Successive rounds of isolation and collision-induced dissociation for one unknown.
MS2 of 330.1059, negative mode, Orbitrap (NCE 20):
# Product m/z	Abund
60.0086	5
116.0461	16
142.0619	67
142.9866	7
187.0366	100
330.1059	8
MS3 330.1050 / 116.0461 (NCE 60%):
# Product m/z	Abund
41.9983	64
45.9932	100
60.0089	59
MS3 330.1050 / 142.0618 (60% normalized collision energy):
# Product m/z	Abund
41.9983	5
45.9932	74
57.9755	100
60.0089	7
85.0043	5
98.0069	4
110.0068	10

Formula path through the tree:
C12H20N5O2S2-, minus C9H14N2S2 gives C3H6N3O2-
C12H20N5O2S2-, minus C7H12N2S2 gives C5H8N3O2-
{"adduct": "[M-H]-", "formula": "C12H21N5O2S2", "class": "Organoheterocyclic compounds > Azoles > Thiazoles", "name": "Axid Ar", "smiles": "n1c(CSCCNC(=C[N+](=O)[O-])NC)csc1CN(C)C"}
